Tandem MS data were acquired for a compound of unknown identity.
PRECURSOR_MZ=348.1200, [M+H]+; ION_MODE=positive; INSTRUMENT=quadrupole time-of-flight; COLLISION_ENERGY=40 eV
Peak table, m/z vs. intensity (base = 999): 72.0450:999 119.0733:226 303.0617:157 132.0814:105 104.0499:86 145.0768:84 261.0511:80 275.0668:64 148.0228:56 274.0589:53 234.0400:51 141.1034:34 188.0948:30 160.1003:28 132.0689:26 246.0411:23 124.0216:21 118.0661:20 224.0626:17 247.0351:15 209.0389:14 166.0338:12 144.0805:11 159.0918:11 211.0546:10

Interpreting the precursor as [M+H]+ gives M = 348.1200 - 1.0073, i.e. 347.1127 Da.
Elemental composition C14H19F2N3O3S (+3.5 ppm, RDBE 6), picked from 75 formulas within 10 ppm.
MS2 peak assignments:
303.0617 C12H13F2N2O3S+, loss of dimethylamine or ethylamine (C2H7N)
261.0511 C10H11F2N2O2S+, loss of C4H9NO
119.0733 C8H9N+, loss of C6H11F2N2O3S
104.0499 C7H6N+, loss of C7H14F2N2O3S
72.0450 C3H6NO+, loss of C11H14F2N2O2S
Taken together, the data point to CN(C)C(=O)N1CCN(c2ccccc2S(=O)(=O)C(F)F)CC1 (C14H19F2N3O3S).
